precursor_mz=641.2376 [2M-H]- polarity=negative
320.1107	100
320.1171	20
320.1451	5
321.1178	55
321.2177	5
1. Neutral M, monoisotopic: 321.1212
2. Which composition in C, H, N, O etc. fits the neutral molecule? C16H19NO6
3. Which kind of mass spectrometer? Bruker timsTOF Pro 2
4. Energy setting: 20 eV
5. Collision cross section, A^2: 230.2
